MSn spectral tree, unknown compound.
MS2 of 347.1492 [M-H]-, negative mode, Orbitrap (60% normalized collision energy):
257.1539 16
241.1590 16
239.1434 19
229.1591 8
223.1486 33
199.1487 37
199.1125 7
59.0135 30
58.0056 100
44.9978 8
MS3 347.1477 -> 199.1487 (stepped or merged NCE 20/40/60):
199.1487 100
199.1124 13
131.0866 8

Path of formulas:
C19H23O6- -(C4H4O6)-> C15H19-
Molecular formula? C19H24O6. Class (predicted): Lipids and lipid-like molecules > Prenol lipids > Diterpenoids. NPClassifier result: Terpenoids / Diterpenoids. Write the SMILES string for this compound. C=C1CC23CC1CCC2C12OC(=O)C(C)(C(O)CC1O)C2C3C(=O)O. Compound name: Gibberellin A54. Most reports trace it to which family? Nectriaceae.
